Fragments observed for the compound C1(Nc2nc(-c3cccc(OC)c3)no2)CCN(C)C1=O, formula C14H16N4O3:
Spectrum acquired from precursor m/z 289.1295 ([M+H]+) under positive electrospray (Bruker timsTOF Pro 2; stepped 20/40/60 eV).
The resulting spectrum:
strong (>30%): 141.0663 149.0714 113.0711 175.0509 77.0384 107.0493 92.0257
medium (5-30%): 98.0599 70.0652
weak (<5%): 218.1291 289.1293 79.0545 246.1234
CCS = 166.8
